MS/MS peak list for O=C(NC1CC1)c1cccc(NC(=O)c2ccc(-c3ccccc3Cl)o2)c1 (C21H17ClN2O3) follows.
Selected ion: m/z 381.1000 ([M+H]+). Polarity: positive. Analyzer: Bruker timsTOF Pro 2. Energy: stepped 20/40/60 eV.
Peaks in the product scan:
138.9947=7
149.0158=40
204.0812=14
205.0055=53
205.0883=8
232.0763=6
233.0833=13
240.0577=8
250.0422=3
251.0495=3
261.0786=2
324.0425=100
